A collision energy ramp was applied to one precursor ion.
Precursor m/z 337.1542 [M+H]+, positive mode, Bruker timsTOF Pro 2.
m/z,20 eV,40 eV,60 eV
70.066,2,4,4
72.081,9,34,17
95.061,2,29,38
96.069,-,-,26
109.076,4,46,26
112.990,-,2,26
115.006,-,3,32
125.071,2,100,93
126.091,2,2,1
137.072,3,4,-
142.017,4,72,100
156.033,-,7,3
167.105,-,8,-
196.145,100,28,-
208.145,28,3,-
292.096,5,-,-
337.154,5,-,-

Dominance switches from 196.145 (C10H18N3O+) to 142.017 (C5H5ClN3+) across the collision energy range.
FRAGMENTS: 208.145 C11H18N3O+, 196.145 C10H18N3O+, 142.017 C5H5ClN3+, 125.071 C6H9N2O+, 115.006 C4H4ClN2+, 112.990 C4H2ClN2+, 109.076 C6H9N2+, 96.069 C5H8N2+
FORMULA: C15H21ClN6O
NAME: 5-chloro-N-{[(2S,3S)-4-ethyl-3-(1-methyl-1H-pyrazol-4-yl)morpholin-2-yl]methyl}pyrimidin-2-amine
SMILES: CCN1CCOC(CNc2ncc(Cl)cn2)C1c1cnn(C)c1
